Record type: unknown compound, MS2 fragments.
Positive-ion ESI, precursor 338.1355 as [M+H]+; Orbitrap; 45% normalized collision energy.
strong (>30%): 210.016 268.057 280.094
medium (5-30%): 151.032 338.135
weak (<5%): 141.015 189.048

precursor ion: C16H24N3OS2+
fragments: 280.094 C13H18N3S2+; 268.057 C11H14N3OS2+; 210.016 C8H8N3S2+; 189.048 C10H9N2S+
formula: C16H23N3OS2
smiles: CC(C)CCSc1nc(N)c2c3c(sc2n1)COC(C)(C)C3
